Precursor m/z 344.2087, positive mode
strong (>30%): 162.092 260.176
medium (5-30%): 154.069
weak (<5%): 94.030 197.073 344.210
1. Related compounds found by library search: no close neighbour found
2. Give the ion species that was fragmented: [M+H]+
3. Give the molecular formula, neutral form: C18H25N5O2
4. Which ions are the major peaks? 260.176 C15H22N3O+, 162.092 C10H12NO+
5. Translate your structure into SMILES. Cc1noc(C2CN(C(=O)c3cccn3C3CCCC3)CCN2C)n1
6. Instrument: Bruker timsTOF Pro 2
7. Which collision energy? 20 eV
8. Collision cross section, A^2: 176.7
